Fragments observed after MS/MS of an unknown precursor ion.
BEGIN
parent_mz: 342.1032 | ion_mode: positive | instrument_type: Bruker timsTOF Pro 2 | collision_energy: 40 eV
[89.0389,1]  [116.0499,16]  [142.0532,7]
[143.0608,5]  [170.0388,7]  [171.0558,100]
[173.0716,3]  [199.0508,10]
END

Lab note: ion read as [M+H]+, so M = 342.1032 - 1.0073 = 341.0959 Da.
Formula: C16H15N5O2S, +3.7 ppm, RDBE 12 (one of 78 candidates at 10 ppm).
Assign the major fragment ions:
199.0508 C11H7N2O2+, loss of C5H9N3S
173.0716 C10H9N2O+, loss of C6H7N3OS
171.0558 C10H7N2O+, loss of C6H9N3OS
170.0388 C6H8N3OS+, loss of C10H8N2O
143.0608 C9H7N2+, loss of C7H9N3O2S
142.0532 C9H6N2+, loss of C7H10N3O2S
The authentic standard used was 4-oxo-1-phenyl-N-(5-propyl-1,3,4-thiadiazol-2-yl)-1,4-dihydropyridazine-3-carboxamide, C16H15N5O2S, SMILES CCCc1nnc(NC(=O)c2nn(-c3ccccc3)ccc2=O)s1.
